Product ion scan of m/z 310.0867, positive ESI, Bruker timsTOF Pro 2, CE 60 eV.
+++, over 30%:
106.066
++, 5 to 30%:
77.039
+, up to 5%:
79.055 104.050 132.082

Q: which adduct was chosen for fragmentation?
[M+H]+
Give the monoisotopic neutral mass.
309.0783
Possible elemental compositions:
C8H18F3N3O2S2 (+0.6 ppm), C8H18F2NO7P (+1.7 ppm), C13H15N3O4S (+3.5 ppm), C14H16NO5P (+9.1 ppm); 58 CHNOPSFCl formulas within 10 ppm
Neutral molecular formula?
C13H15N3O4S
Annotated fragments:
106.066 C7H8N+, 79.055 C6H7+, 77.039 C6H5+
What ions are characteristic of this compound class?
77.039 = phenyl
Identify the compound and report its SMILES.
CC(Cc1ccc(NS(=O)(=O)c2c[nH]cn2)cc1)C(=O)O
